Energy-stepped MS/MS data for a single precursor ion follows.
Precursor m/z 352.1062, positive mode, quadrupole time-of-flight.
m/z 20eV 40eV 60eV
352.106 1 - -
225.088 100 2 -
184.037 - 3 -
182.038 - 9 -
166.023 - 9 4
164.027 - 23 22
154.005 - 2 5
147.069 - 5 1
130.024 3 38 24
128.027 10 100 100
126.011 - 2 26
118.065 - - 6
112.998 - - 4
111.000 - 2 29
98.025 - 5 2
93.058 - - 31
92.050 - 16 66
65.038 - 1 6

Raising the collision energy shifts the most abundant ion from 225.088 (C10H13N2O4+) to 128.027 (C6H7ClN+).
Adduct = [M+H]+
Fragments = 225.088 C10H13N2O4+; 164.027 C9H7ClN+; 128.027 C6H7ClN+; 126.011 C6H5ClN+; 111.000 C6H4Cl+; 93.058 C6H7N+; 92.050 C6H6N+
Formula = C16H18ClN3O4
Smiles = CCCCN1C(=O)C(=O)N(CCC(=O)Nc2ccccc2Cl)C1=O
